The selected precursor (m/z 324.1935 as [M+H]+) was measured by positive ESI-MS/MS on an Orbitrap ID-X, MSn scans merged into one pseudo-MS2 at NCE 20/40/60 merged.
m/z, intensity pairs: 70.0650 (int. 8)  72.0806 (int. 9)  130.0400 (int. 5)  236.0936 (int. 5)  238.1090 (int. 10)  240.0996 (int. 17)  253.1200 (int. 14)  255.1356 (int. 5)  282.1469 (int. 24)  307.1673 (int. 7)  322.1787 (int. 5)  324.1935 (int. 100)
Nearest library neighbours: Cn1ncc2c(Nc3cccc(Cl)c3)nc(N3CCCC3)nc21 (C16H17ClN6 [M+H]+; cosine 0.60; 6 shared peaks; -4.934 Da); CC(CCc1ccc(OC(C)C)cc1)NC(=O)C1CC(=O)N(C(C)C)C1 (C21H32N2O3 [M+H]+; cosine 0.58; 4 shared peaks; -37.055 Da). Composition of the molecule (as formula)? C17H21N7. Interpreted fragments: 282.1469 C14H16N7+, 253.1200 C13H13N6+, 240.0996 C11H10N7+. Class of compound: Diazanaphthalenes / Naphthyridines. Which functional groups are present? nitrile, pyridine, pyrrolidine. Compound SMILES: N#Cc1c(N2CCCC2)nc(N)c2c(N)nc(N3CCCC3)cc12.
